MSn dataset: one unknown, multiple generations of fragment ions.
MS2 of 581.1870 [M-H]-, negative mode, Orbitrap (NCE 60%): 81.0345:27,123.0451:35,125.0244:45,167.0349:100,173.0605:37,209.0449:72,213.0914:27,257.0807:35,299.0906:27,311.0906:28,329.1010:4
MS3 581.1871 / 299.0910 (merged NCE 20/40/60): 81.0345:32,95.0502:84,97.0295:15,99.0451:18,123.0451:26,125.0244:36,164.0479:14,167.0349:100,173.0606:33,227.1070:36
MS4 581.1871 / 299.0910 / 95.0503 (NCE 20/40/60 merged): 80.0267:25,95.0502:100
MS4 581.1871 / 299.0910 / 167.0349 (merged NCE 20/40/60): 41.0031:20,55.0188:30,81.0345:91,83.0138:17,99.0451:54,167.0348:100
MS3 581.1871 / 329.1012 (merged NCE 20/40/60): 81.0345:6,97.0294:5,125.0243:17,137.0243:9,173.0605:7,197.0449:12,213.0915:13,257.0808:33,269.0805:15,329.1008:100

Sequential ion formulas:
C27H33O14-, minus C10H18O9 gives C17H15O5-
C27H33O14-, minus C9H16O8 gives C18H17O6-
State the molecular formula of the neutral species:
C27H34O14
Record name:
1-[2,4,6-Trihydroxy-3,5-bis(beta-D-glucopyranosyl)phenyl]-3-phenyl-1-propanone
Putative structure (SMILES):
C1(CO)OC(c2c(O)c(C(=O)CCc3ccccc3)c(O)c(C3OC(CO)C(O)C(O)C3O)c2O)C(O)C(O)C1O
